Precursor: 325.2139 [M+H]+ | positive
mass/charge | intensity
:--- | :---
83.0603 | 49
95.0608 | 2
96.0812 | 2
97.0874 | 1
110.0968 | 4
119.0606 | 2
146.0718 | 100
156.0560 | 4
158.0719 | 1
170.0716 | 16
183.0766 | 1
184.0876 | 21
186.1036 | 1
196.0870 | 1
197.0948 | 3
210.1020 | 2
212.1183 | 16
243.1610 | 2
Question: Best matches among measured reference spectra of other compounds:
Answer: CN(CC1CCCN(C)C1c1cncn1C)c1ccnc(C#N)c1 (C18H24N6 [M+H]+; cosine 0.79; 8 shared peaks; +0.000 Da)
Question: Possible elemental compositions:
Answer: C18H24N6 (+1.2 ppm), C17H29ClN4 (-4.5 ppm), C22H28O2 (-7.1 ppm), C12H29ClN6O2 (+7.9 ppm), C14H30ClFN4O (-8.0 ppm); 23 CHNOPSFCl formulas within 10 ppm
Question: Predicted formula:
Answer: C18H24N6
Question: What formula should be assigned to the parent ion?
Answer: C18H25N6+
Question: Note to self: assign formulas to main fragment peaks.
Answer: 212.1183 C13H14N3+; 184.0876 C11H10N3+; 170.0716 C10H8N3+; 156.0560 C9H6N3+; 146.0718 C8H8N3+; 110.0968 C7H12N+; 83.0603 C4H7N2+
Question: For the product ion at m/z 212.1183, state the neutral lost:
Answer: C5H11N3
Question: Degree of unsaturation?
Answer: 10
Question: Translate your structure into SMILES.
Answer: C1(CN(C)c2ccc(C#N)nc2)CCCN(C)C1c1cncn1C
Question: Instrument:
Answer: Bruker timsTOF Pro 2
Question: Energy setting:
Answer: 40 eV
Question: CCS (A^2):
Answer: 177.6
